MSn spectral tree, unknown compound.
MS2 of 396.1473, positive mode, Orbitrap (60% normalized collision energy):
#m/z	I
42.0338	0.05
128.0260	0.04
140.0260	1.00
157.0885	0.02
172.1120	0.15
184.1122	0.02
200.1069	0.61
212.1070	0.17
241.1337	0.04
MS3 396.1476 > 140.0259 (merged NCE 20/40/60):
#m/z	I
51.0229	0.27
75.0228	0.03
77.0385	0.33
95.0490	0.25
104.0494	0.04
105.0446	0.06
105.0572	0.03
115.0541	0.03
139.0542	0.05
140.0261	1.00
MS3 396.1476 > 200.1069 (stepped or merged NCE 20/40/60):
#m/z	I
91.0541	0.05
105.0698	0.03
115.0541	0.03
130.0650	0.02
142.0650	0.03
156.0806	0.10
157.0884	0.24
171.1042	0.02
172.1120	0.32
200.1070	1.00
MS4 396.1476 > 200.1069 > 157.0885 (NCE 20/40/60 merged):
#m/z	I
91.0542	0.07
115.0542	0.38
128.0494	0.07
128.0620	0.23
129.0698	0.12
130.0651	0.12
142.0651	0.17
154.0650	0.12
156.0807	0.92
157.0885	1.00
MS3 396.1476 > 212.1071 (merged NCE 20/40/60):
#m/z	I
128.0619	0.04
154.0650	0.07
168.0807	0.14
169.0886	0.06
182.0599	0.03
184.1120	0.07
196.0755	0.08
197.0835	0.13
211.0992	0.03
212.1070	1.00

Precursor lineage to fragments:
C22H23ClN3O2+ -(C15H16N2O2)-> C7H7ClN+
C22H23ClN3O2+ -(C9H9ClN2O)-> C13H14NO+ -(C2H3O)-> C11H11N+
C22H23ClN3O2+ -(C8H9ClN2O)-> C14H14NO+
Adduct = [M+H]+
Formula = C22H22ClN3O2
Name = N-(2-CHLOROPHENYL)-2-{5,8-DIMETHYL-10-OXO-1H,2H,3H,4H,5H,10H-BENZO[B]1,6-NAPHTHYRIDIN-2-YL}ACETAMIDE
Smiles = Cc1ccc2c(c1)c(=O)c1c(n2C)CCN(CC(=O)Nc2ccccc2Cl)C1
